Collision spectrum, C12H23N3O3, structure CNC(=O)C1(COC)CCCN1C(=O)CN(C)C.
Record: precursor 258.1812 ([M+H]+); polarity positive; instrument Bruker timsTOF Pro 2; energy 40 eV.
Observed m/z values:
84.084 / 9
110.061 / 17 (C6H8NO+)
112.100 / 5 (C6H12N2+)
114.092 / 100 (C6H12NO+)
123.092 / 17 (C7H11N2+)
125.070 / 5 (C6H9N2O+)
126.055 / 15 (C6H8NO2+)
135.093 / 7 (C8H11N2+)
140.071 / 8 (C7H10NO2+)
140.095 / 18 (C7H12N2O+)
152.094 / 8 (C8H12N2O+)
155.118 / 16 (C8H15N2O+)
158.075 / 5
168.091 / 19 (C8H12N2O2+)
173.128 / 10 (C8H17N2O2+)
183.113 / 20 (C9H15N2O2+)
185.127 / 9
213.133 / 5
